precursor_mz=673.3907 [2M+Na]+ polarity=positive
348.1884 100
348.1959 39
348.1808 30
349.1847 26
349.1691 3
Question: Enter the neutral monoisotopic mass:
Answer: 325.2002
Question: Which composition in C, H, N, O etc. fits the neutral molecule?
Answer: C16H27N3O4
Question: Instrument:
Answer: Bruker timsTOF Pro 2
Question: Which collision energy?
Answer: 60 eV
Question: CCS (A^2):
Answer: 267.2
